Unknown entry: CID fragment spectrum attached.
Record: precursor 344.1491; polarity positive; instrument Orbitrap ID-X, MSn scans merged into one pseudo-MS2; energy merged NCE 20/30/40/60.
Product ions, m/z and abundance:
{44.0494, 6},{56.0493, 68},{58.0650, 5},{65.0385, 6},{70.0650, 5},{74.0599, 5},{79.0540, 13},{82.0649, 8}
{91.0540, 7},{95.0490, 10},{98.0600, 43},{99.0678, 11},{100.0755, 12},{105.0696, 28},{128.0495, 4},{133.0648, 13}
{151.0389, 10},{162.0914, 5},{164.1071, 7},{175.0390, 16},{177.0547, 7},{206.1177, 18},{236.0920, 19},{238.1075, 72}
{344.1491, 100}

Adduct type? [M+H]+. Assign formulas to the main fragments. 238.1075 C12H16NO4+; 236.0920 C12H14NO4+; 105.0696 C8H9+; 98.0600 C5H8NO+; 56.0493 C3H6N+. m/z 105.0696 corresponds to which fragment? C8H9+. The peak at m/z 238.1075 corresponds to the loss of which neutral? C7H6O. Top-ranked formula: C19H21NO5. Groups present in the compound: carboxylic acid; alcohol; tertiary amine; benzene ring. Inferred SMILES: O=C(O)c1ccc(OCC(O)CN2CCOc3ccccc3C2)cc1.
